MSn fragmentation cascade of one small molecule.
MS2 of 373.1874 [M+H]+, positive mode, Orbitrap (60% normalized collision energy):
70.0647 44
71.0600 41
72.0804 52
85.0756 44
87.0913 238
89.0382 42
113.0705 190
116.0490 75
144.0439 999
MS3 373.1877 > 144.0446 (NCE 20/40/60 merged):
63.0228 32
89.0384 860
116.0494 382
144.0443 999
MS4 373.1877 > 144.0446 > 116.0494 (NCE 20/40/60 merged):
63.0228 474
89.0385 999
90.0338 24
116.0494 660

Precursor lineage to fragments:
C19H25N4O4+ -(C10H19N3O3)-> C9H6NO+ -(CO)-> C8H6N+
Formula:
C19H24N4O4
What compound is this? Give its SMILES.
CC(C)C(NC(=O)N1CCN(C(=O)c2cc3ccccc3[nH]2)CC1)C(=O)O
Which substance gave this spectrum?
N-{[4-(1H-indol-2-ylcarbonyl)piperazin-1-yl]carbonyl}-L-valine
